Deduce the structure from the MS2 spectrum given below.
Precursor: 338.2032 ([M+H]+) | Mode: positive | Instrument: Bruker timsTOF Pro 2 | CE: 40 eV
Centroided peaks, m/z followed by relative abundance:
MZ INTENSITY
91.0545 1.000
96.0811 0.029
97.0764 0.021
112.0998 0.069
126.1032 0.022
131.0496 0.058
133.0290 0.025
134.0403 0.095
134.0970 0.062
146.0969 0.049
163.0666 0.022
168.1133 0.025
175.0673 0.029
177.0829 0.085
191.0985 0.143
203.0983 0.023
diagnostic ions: 91.0545 = benzyl/tropylium
formula: C21H24FN3
rdbe: 11
smiles: Fc1cccc(CN2CCC(C)N(Cc3ccccc3)CC2)c1C#N
name: 2-[(4-benzyl-5-methyl-1,4-diazepan-1-yl)methyl]-6-fluorobenzonitrile
